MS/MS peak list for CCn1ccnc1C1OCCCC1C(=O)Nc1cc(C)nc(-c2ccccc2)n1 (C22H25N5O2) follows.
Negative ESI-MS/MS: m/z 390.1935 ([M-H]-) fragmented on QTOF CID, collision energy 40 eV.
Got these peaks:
Major, >30%: [184.088 [C11H10N3-]]
Moderate, 5-30%: [390.200, 121.040 [C6H5N2O-], 185.040]
Ion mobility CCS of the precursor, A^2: 199.4
